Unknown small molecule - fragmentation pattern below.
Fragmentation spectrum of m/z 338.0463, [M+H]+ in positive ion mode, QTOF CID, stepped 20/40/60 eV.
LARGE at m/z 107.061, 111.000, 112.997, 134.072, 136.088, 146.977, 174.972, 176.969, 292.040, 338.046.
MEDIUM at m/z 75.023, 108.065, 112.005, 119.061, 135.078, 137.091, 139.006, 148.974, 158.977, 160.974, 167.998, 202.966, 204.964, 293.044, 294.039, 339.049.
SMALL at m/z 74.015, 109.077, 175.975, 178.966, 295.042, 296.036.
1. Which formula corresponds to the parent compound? C15H13Cl2N3O2
2. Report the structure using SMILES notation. c1ccc(C(C(=O)O)N2CCc3nccnc3C2)c(Cl)c1Cl
